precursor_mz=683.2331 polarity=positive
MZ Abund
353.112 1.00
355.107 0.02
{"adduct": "[2M+Na]+", "neutral_mass": "330.1216", "formula": "C17H18N2O5", "instrument": "Bruker timsTOF Pro 2", "collision_energy": "stepped 20/40/60 eV", "ccs": "275.5"}
